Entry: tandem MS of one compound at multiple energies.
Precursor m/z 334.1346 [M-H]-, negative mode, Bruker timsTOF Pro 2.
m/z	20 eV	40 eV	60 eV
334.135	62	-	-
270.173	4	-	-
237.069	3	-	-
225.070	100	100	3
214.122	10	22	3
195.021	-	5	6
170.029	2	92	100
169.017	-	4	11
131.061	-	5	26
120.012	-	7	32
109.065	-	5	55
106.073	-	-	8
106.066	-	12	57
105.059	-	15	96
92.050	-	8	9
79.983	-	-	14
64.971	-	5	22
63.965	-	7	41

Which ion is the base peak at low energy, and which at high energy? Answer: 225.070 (C10H13N2O2S-) and 170.029 (C7H8NO2S-), respectively.
1. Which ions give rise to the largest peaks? 225.070 C10H13N2O2S-, 170.029 C7H8NO2S-, 120.012 C3H6NO2S-, 106.066 C7H8N-, 105.059 C7H7N-, 79.983 H2NO2S-, 64.971 HO2S-
2. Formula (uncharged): C15H21N5O2S
3. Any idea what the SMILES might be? CCc1nc(CNc2cccc(S(=O)(=O)NC3CC3)c2C)n[nH]1
